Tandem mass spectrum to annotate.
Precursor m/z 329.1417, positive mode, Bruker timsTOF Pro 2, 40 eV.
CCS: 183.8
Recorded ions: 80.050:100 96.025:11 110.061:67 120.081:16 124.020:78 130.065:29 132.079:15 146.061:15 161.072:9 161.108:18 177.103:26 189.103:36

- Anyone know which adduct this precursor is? [M+H]+
- What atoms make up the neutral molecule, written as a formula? C17H17FN4O2
- Substructure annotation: amide; lactam; pyridine; aryl fluoride
- Give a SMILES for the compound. CN1C(=O)CC(CNC(=O)c2ccncc2F)C1c1ccncc1
- So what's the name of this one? 3-fluoro-N-{[(2R,3S)-1-methyl-5-oxo-2-(pyridin-4-yl)pyrrolidin-3-yl]methyl}pyridine-4-carboxamide
